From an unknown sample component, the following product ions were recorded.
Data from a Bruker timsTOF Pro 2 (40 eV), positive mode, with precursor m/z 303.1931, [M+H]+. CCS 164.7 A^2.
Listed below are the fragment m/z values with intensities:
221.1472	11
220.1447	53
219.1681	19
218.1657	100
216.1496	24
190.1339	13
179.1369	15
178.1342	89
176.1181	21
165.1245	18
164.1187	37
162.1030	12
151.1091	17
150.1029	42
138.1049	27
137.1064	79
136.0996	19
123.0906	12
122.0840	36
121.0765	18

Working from [M+H]+: M = 303.1931 - 1.0073 = 302.1858 Da.
Only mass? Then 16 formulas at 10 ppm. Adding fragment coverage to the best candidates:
C15H22N6O +1.0 ppm, 93%
C12H23FN6O2 -2.7 ppm, 83%
C15H27FN2OS +10.0 ppm, 78%
On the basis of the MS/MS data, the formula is C15H22N6O (+1.0 ppm; 8 rings and double bonds).
With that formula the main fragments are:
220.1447 C12H18N3O+, loss of C3H5N3
218.1657 C13H20N3+, loss of C2H3N3O
216.1496 C13H18N3+, loss of C2H5N3O
178.1342 C10H16N3+, loss of C5H7N3O
164.1187 C9H14N3+, loss of C6H9N3O
150.1029 C8H12N3+, loss of C7H11N3O
122.0840 C7H10N2+, loss of C8H13N4O
Output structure Cc1nc(C)c(C)c(N2CCCC(O)(Cn3ccnn3)C2)n1, formula C15H22N6O.
